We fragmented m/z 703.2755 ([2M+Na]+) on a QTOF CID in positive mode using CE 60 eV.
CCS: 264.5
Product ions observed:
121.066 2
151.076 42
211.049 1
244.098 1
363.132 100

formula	C19H20N2O4
fragments	363.132 C19H20N2NaO4+, 151.076 C9H11O2+
diagnostic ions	121.066 = methoxybenzyl
groups	amide, methoxy, nitrile, benzene ring
smiles	COc1ccc(CN(C)C(=O)COc2ccccc2C#N)c(OC)c1
